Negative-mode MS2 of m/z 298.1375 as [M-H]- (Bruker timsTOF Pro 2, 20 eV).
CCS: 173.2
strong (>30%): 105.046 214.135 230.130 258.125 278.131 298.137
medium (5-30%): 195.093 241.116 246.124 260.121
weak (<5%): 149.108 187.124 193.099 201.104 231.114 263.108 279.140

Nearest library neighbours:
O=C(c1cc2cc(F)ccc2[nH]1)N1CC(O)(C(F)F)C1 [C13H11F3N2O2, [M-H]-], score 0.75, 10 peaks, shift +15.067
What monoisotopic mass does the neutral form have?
299.1445
Composition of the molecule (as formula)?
C14H19F2N3O2
Determine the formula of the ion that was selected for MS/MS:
C14H18F2N3O2-
Structure, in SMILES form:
O=C(c1cc(C2CCCCC2)n[nH]1)N1CC(O)(C(F)F)C1
